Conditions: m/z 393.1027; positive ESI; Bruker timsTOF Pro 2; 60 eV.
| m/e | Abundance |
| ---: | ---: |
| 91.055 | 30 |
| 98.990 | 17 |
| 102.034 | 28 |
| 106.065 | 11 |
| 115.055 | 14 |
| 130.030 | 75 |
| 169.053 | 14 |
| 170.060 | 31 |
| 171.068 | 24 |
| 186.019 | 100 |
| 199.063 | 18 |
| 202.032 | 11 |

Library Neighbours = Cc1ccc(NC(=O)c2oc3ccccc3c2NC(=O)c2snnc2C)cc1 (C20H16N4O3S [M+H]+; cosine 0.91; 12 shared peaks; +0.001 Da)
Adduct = [M+H]+
Formula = C20H16N4O3S
Smiles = c12ccccc1oc(C(=O)Nc1cccc(C)c1)c2NC(=O)c1snnc1C
Name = 4-methyl-N-{2-[(3-methylphenyl)carbamoyl]-1-benzofuran-3-yl}-1,2,3-thiadiazole-5-carboxamide
